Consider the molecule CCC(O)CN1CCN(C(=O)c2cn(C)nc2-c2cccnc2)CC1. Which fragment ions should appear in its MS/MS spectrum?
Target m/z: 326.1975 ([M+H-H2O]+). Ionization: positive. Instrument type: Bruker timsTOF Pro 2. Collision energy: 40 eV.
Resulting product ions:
DOMINANT [over 30%]: m/z 80.049 [C5H6N+], 84.044 [C4H6NO+], 92.049, 96.056 [C4H6N3+], 108.081 [C7H10N+], 110.097 [C7H12N+], 152.107 [C9H14NO+], 158.072 [C9H8N3+], 173.082 [C9H9N4+], 175.098 [C9H11N4+], 297.172 [C17H21N4O+]
INTERMEDIATE [5 to 30%]: m/z 82.065 [C5H8N+], 93.058 [C6H7N+], 95.086 [C7H11+], 124.112 [C8H14N+]
Collision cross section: 174.8
